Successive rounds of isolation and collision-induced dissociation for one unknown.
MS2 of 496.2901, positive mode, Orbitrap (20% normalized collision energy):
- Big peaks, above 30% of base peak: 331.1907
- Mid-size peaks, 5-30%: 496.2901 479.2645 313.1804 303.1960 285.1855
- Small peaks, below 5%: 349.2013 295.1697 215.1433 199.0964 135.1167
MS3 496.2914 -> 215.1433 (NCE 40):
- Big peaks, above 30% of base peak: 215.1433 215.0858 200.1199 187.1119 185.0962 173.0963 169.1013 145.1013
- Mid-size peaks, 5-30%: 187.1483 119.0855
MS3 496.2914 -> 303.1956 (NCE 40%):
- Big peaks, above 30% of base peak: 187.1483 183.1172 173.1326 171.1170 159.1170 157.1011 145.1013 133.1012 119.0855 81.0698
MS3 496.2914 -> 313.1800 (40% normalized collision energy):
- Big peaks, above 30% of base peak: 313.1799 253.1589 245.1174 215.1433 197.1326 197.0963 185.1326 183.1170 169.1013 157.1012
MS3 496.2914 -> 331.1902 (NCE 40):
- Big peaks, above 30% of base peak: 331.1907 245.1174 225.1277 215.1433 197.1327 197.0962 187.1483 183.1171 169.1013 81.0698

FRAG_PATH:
C26H42NO8+ -(C11H23NO7)-> C15H19O+
C26H42NO8+ -(C7H15NO5)-> C19H27O3+
C26H42NO8+ -(C6H17NO5)-> C20H25O3+
C26H42NO8+ -(C6H15NO4)-> C20H27O4+
{"adduct": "[M+NH4]+", "formula": "C26H38O8", "class": "Organoheterocyclic compounds / Naphthopyrans", "smiles": "CC(=O)OC1C(OC(=O)C(C)C)C2(C)OC3(CCC2(C)C2CCCC4(CO4)C12C)COC(=O)C3"}
